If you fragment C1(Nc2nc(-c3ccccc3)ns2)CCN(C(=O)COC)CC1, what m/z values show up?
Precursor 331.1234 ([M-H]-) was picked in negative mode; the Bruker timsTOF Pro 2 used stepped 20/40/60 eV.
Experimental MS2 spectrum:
88.0398	2	C3H6NO2-
124.0882	53
196.1089	76
259.1022	6	C13H15N4S-
331.1232	100	C16H19N4O2S-
Collision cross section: 194.8
